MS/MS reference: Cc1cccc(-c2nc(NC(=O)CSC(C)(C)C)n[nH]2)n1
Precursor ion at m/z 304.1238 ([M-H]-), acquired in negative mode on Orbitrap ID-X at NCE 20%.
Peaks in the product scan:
mz	Abundance %	label
174.0778	58	C8H8N5-
200.0571	8	C9H6N5O-
247.0525	31	C10H9N5OS-
248.0601	13	C10H10N5OS-
304.1229	100	C14H18N5OS-
